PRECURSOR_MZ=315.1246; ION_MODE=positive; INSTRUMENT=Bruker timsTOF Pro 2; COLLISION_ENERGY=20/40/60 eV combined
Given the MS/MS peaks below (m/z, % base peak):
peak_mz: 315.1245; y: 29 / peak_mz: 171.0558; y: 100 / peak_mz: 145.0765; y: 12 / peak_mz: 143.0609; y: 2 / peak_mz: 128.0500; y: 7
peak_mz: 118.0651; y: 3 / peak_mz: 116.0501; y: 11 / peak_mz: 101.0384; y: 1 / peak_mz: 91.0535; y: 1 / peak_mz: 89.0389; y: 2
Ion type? [M+H]+. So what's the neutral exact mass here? 314.1168. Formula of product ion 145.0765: C9H9N2+. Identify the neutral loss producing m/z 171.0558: C9H8N2. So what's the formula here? C19H14N4O. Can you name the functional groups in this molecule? urea; benzene ring; pyridine. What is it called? 1,3-bis(quinolin-3-yl)urea. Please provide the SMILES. O=C(Nc1cnc2ccccc2c1)Nc1cnc2ccccc2c1.
